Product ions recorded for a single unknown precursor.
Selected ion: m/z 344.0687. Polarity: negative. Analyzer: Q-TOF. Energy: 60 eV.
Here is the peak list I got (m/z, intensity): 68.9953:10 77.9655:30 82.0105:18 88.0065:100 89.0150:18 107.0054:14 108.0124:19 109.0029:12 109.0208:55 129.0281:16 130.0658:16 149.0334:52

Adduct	[M-H]-
Formula	C14H14F3N3O2S
Smiles	FC(F)(F)Cn1cc(S(=O)(=O)NCC2Cc3ccccc32)cn1
